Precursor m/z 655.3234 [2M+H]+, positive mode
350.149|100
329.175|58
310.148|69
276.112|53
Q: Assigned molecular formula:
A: C18H21N3O3
Q: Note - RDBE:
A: 10
Q: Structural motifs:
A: amide, lactam, benzene ring
Q: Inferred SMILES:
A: Cc1noc(C)c1CCC(=O)N1CC(C)C(=O)Nc2ccccc21
Q: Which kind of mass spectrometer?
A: Bruker timsTOF Pro 2
Q: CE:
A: 20/40/60 eV combined
Q: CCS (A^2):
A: 231.5
